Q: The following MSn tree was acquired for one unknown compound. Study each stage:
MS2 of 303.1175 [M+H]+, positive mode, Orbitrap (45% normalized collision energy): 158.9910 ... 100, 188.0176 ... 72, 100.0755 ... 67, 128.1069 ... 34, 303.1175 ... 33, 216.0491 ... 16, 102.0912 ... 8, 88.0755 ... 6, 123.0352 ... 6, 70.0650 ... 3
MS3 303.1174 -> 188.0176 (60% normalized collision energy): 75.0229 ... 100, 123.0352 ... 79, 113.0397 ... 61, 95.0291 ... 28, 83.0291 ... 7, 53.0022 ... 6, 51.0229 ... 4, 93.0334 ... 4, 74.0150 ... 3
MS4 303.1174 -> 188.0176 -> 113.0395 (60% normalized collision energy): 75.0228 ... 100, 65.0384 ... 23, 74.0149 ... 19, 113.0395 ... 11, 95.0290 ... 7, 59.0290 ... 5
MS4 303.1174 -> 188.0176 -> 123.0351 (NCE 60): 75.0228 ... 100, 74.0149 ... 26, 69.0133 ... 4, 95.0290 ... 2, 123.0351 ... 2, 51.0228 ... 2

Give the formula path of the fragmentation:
C13H20FN2O3S+ -(C6H13NO)-> C7H7FNO2S+
1. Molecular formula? C13H19FN2O3S
2. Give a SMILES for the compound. C(CCNS(=O)(=O)c1ccccc1F)N1CCOCC1
